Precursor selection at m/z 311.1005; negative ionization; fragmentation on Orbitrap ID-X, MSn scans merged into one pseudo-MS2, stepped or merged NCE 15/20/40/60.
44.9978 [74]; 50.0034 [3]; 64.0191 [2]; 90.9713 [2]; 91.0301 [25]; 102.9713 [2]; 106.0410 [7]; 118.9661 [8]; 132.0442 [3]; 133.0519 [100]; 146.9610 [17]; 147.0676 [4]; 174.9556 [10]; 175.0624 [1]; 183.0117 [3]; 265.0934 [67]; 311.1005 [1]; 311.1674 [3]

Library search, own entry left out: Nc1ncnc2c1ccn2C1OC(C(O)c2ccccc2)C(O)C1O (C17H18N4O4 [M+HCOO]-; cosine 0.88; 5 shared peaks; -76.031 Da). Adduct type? [M+HCOO]-. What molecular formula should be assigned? C11H14N4O4. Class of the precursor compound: Nucleosides, nucleotides, and analogues > Pyrrolopyrimidine nucleosides and nucleotides. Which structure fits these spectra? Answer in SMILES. C1(CO)OC(n2ccc3c(N)ncnc32)C(O)C1O. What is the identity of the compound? tubercidin. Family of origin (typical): Streptomycetaceae.
